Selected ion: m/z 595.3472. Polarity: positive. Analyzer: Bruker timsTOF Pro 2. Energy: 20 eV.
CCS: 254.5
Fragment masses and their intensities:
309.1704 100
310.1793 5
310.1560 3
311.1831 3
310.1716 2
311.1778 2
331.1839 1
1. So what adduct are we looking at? [2M+Na]+
2. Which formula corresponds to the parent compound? C16H22N4O
3. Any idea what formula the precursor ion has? C32H44N8NaO2+
